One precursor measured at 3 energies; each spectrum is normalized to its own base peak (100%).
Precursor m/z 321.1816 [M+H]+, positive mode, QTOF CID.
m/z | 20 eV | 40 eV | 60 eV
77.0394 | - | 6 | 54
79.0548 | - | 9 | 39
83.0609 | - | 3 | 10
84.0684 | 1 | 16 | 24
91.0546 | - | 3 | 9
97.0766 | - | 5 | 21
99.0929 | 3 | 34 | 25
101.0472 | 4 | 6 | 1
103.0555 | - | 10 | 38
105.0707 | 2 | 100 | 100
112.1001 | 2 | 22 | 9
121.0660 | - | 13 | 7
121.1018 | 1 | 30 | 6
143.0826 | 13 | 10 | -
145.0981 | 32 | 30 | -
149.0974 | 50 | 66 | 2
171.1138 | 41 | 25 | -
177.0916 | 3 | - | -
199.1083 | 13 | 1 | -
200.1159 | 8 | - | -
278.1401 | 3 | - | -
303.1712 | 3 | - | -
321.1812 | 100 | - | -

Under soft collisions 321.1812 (C17H25N2O4+) leads; under hard collisions 105.0707 (C8H9+) leads.
1. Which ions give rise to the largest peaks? 199.1083 C9H15N2O3+, 171.1138 C8H15N2O2+, 149.0974 C10H13O+, 145.0981 C6H13N2O2+, 143.0826 C6H11N2O2+, 121.1018 C9H13+, 121.0660 C8H9O+, 112.1001 C6H12N2+
2. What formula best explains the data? C17H24N2O4
3. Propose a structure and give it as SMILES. Cc1ccc(C)c(OC(C)C(=O)N2CCN(CC(=O)O)CC2)c1
